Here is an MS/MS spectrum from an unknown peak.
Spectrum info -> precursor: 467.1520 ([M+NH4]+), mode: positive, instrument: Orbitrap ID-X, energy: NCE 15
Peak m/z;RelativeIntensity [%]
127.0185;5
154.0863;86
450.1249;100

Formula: C21H24ClN3O4S
Smiles: CCC1CC(C(=O)Nc2ccc(C)c(S(=O)(=O)Nc3ccc(Cl)cc3)c2)CC(=O)N1
